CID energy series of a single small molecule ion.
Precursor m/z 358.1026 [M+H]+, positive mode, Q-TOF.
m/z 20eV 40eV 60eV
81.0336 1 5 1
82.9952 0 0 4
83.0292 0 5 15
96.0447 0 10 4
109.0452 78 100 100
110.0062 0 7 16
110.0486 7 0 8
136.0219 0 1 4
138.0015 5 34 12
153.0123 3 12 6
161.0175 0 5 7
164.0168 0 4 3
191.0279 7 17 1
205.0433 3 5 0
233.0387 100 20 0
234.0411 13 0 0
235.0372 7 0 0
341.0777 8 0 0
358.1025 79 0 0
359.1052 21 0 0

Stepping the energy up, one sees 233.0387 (C11H9N2O2S+) lose its lead to 109.0452 (C7H6F+).
1. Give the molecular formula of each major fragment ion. 233.0387 C11H9N2O2S+; 110.0062 C5H4NS+; 109.0452 C7H6F+
2. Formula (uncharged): C18H16FN3O2S
3. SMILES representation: Cc1cc(CSc2ncccc2C(=O)NCc2ccc(F)cc2)no1
